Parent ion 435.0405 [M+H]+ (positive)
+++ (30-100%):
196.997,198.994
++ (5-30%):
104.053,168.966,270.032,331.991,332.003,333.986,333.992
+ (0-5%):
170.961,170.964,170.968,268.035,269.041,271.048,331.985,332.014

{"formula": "C16H23BrN2O3S2", "groups": "amide; sulfonamide; thioether; benzene ring; aryl bromide", "smiles": "CC(C)(C(=O)NCCS(=O)(=O)N1CCSCC1)c1cccc(Br)c1", "instrument": "Bruker timsTOF Pro 2", "collision_energy": "40 eV", "ccs": "194.5"}
